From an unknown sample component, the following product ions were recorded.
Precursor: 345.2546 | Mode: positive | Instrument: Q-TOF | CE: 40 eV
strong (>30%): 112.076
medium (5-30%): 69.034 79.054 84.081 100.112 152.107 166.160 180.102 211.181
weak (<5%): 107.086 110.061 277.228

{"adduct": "[M+H]+", "precursor_ion": "C21H33N2O2+", "fragments": "211.181 C12H23N2O+; 180.102 C10H14NO2+; 166.160 C11H20N+; 152.107 C9H14NO+; 112.076 C6H10NO+; 100.112 C6H14N+; 84.081 C5H10N+; 79.054 C6H7+", "formula": "C21H32N2O2", "groups": "amide, piperidine", "name": "N-({bicyclo[2.2.1]hept-5-en-2-yl}methyl)-1-cyclopropanecarbonyl-N-(propan-2-yl)piperidine-4-carboxamide", "smiles": "CC(C)N(CC1CC2C=CC1C2)C(=O)C1CCN(C(=O)C2CC2)CC1"}
